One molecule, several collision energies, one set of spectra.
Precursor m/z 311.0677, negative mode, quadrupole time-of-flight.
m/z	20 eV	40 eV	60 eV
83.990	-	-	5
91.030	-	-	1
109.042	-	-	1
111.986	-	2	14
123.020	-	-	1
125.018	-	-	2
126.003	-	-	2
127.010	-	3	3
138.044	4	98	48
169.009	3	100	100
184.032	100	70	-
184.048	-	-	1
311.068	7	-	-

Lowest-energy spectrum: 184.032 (C7H8N2O2S-) on top. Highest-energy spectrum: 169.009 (C6H5N2O2S-) on top.
Adduct: [M-H]-
Fragments: 184.032 C7H8N2O2S-; 169.009 C6H5N2O2S-; 138.044 C6H6N2O2-
Formula: C14H14F2N2O2S
Smiles: Cn1c(CSCc2ccc(F)c(F)c2)cc(=O)n(C)c1=O
